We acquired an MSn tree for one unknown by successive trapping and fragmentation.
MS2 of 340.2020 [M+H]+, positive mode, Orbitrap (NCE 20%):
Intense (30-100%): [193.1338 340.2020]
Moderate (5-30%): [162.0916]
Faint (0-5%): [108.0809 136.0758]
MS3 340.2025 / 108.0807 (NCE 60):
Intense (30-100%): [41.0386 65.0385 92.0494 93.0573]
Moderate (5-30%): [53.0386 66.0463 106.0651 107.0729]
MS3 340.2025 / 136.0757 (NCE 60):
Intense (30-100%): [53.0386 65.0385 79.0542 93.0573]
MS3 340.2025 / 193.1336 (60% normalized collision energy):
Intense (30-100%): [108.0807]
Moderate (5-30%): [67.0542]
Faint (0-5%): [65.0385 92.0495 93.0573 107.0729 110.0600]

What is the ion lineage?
C20H26N3O2+, minus C13H16N2O2 gives C7H10N+
C20H26N3O2+, minus C12H16N2O gives C8H10NO+
C20H26N3O2+, minus C9H9NO gives C11H17N2O+
{"formula": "C20H25N3O2", "class": "Indoles and derivatives / N-alkylindoles", "smiles": "COc1ccc2c(ccn2CCCNC(=O)Cn2c(C)ccc2C)c1"}
